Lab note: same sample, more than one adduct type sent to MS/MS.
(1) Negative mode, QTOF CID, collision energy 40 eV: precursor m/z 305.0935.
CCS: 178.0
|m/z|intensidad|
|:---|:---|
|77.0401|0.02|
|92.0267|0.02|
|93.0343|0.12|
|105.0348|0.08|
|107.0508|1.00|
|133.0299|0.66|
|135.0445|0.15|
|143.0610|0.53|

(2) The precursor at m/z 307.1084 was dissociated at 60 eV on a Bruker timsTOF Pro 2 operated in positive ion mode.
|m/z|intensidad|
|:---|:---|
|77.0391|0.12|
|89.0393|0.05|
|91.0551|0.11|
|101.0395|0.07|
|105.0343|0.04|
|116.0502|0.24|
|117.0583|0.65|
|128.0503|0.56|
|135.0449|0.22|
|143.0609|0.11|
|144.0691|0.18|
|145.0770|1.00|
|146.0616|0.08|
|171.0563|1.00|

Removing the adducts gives 306.1008 from 305.0935 as [M-H]-, 306.1011 from 307.1084 as [M+H]+.
Formula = C18H14N2O3
Fragments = from the [M-H]- precursor, 143.0610 C9H7N2-, 135.0445 C8H7O2-, 133.0299 C8H5O2-, 107.0508 C7H7O-, 93.0343 C6H5O-
Smiles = O=C(Cc1ccc2c(c1)OCO2)Nc1ccc2ncccc2c1
